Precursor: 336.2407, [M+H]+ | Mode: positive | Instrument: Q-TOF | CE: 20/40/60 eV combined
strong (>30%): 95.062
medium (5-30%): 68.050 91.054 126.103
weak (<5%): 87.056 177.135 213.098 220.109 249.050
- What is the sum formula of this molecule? C17H29N5O2
- Total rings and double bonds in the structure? 6
- Any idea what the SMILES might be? CN(Cc1cnn(C)c1)C(=O)NCCNC(=O)CC1CCCCC1
